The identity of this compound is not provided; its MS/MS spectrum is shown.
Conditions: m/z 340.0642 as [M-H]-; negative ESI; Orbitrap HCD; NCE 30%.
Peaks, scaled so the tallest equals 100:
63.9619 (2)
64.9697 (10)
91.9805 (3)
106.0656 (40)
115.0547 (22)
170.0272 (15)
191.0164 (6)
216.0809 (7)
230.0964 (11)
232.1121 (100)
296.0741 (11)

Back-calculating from [M-H]-, 340.0642 + 1.0073 yields a neutral mass of 341.0715 Da.
Only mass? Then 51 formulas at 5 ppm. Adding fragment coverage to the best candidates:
C10H19N3O6S2 -0.1 ppm, 88%
C19H16FNS2 +1.9 ppm, 81%
C18H15NO4S -2.1 ppm, 100%
C9H17FN5O4PS -2.4 ppm, 100%
C9H14F3N7S2 +3.1 ppm, 85%
Tied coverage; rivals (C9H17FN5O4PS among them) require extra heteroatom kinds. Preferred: C18H15NO4S, -2.1 ppm, RDBE 12.
The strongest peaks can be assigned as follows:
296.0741 C17H14NO2S-, loss of carbon dioxide (CO2)
191.0164 C10H7O2S-, loss of C8H7NO2
170.0272 C7H8NO2S-, loss of C11H6O2
106.0656 C7H8N-, loss of C11H6O4S
64.9697 HO2S-, loss of C18H13NO2
Record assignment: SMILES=CN(c1ccccc1C(=O)O)S(=O)(=O)c1cccc2ccccc12; formula=C18H15NO4S
